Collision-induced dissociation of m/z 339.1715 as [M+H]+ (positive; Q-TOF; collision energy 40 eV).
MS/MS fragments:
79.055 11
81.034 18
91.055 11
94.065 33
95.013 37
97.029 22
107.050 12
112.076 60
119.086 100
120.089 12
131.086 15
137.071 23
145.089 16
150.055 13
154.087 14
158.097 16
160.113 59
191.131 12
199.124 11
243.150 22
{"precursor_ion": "C20H23N2O3+", "fragments": "160.113 C11H14N+; 137.071 C7H9N2O+; 119.086 C9H11+", "diagnostic_ions": "91.055 = benzyl/tropylium", "formula": "C20H22N2O3", "groups": "tertiary amine, benzene ring, morpholine, furan", "smiles": "Cc1ccc(C2CN(Cc3cc(-c4ccco4)on3)CCO2)c(C)c1"}
